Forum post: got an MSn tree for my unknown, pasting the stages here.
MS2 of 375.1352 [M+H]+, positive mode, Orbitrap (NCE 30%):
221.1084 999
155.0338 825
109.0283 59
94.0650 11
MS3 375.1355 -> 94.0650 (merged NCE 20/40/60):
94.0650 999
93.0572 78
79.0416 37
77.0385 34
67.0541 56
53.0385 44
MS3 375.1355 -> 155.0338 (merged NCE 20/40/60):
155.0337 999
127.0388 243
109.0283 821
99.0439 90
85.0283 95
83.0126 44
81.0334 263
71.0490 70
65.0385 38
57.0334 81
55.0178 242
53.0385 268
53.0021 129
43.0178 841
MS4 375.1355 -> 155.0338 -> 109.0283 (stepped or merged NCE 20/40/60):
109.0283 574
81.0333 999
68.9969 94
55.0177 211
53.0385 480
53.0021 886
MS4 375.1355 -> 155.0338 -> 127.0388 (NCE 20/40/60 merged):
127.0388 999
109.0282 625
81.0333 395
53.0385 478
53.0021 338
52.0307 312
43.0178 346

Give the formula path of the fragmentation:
C19H20FN2O5+ -(C13H12FNO5)-> C6H8N+
C19H20FN2O5+ -(C12H13FN2O)-> C7H7O4+ -(CH2O2)-> C6H5O2+
C19H20FN2O5+ -(C12H13FN2O)-> C7H7O4+ -(CO)-> C6H7O3+
1. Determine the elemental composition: C19H19FN2O5
2. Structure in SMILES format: O=c1cc(CO)oc(CN2CCC(c3noc4cc(F)ccc34)CC2)c1O
